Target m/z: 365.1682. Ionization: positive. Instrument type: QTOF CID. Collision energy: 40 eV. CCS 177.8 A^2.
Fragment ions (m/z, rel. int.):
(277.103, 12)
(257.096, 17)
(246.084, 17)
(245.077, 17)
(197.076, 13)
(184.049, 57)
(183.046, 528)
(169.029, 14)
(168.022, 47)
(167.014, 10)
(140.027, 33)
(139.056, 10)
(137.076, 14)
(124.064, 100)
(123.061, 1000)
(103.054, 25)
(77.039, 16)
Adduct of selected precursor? [M+H]+
Which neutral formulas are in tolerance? C19H22F2N2O3 (+3.0 ppm), C21H29ClOS (-5.1 ppm), C18H24N2O6 (-6.9 ppm), C13H27F3N2O4S (-9.4 ppm), C12H27F2N2O6P (+9.5 ppm); 74 CHNOPSFCl formulas within 10 ppm
What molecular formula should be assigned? C19H22F2N2O3
Exercise: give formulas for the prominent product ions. 183.046 C9H8FO3+; 168.022 C8H5FO3+; 140.027 C7H5FO2+; 123.061 C8H8F+
Total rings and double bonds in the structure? 9
Which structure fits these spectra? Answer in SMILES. COc1ccc(F)c(C(=O)NCc2ccc(F)c(CN(C)C)c2)c1OC
